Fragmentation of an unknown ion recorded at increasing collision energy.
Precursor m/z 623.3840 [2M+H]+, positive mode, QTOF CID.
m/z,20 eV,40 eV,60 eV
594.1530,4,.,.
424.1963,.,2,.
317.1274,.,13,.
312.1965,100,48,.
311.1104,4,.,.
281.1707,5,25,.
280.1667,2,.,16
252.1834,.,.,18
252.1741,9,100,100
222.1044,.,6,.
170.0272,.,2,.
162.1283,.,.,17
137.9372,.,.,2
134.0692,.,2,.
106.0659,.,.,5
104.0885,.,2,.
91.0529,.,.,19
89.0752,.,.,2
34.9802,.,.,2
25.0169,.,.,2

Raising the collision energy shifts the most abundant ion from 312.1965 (C20H26NO2+) to 252.1741 (C18H22N+).
FRAGMENTS: 312.1965 C20H26NO2+; 252.1741 C18H22N+; 162.1283 C11H16N+; 91.0529 C7H7+
FORMULA: C20H25NO2
SMILES: COC(C(=O)NCC(c1ccccc1)C(C)C)c1ccccc1
NAME: 2-methoxy-N-(3-methyl-2-phenylbutyl)-2-phenylacetamide
